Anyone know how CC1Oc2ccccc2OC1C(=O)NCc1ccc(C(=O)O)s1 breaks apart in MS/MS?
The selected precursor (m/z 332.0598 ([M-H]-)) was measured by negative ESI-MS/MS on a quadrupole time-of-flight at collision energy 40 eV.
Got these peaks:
30-100%	108.022 [C6H4O2-]
5-30%	107.038	149.061 [C9H9O2-]	153.038
0-5%	181.033 [C9H9O2S-]	175.040 [C10H7O3-]	82.997 [C4H3S-]	97.012 [C5H5S-]	112.022 [C5H6NS-]
CCS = 170.9
